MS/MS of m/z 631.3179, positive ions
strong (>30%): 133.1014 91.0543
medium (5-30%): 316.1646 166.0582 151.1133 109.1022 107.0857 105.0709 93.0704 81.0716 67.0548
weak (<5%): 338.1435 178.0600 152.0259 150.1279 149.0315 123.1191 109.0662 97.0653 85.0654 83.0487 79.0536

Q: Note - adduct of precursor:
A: [2M+H]+
Q: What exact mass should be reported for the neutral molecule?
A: 315.1558
Q: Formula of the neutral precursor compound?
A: C15H20F3N3O
Q: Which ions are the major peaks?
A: 166.0582 C5H7F3N3+; 133.1014 C10H13+; 91.0543 C7H7+
Q: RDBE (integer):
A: 6
Q: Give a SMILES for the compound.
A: O=C(NCc1ncc(C(F)(F)F)[nH]1)C1CC1C1CCCCC1
Q: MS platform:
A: Bruker timsTOF Pro 2
Q: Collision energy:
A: 60 eV
Q: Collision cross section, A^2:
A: 249.8
